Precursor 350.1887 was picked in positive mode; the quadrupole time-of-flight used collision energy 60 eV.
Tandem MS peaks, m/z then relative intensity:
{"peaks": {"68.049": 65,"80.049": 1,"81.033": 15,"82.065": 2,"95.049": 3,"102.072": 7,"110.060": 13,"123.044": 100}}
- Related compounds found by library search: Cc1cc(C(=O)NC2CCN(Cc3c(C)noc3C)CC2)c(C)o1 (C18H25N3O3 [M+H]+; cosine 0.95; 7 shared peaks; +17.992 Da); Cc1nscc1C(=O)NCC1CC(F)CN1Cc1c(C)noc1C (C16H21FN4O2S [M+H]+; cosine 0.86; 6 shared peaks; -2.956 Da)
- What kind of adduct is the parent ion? [M+H]+
- Monoisotopic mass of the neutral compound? 349.1802
- Which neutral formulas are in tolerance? C13H28ClN7S (-0.3 ppm), C16H29FNO4P (-1.1 ppm), C9H26F2N7O3P (+3.3 ppm), C18H24FN3O3 (+3.6 ppm); 39 CHNOPSFCl formulas within 10 ppm
- Candidate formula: C18H24FN3O3
- Determine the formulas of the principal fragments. 123.044 C7H7O2+; 110.060 C6H8NO+; 102.072 C5H9FN+; 81.033 C5H5O+; 68.049 C4H6N+
- Functional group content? amide; tertiary amine; pyrrolidine; furan
- Translate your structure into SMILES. c1(C)oc(C)cc1C(=O)NCC1CC(F)CN1Cc1c(C)noc1C
